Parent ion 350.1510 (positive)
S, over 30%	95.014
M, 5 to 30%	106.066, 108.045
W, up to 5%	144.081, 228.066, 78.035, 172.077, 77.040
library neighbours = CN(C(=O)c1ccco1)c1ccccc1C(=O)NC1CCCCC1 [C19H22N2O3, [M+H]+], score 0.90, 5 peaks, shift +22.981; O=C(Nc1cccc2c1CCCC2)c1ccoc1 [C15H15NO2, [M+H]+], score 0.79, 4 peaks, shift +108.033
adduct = [M+H]+
neutral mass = 349.1426
candidate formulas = C17H26ClF2NS (-1.5 ppm), C20H19N3O3 (+3.1 ppm), C11H25ClFN3O6 (+6.1 ppm), C11H22F3N3O6 (-6.7 ppm); 64 CHNOPSFCl formulas within 10 ppm
formula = C20H19N3O3
precursor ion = C20H20N3O3+
fragments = 108.045 C6H6NO+, 106.066 C7H8N+, 95.014 C5H3O2+
rdbe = 13
smiles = CC(NC(=O)c1ccccc1N(C)C(=O)c1ccco1)c1cccnc1
name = N-methyl-N-(2-{[1-(pyridin-3-yl)ethyl]carbamoyl}phenyl)furan-2-carboxamide
instrument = Bruker timsTOF Pro 2
collision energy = 60 eV
ccs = 173.7
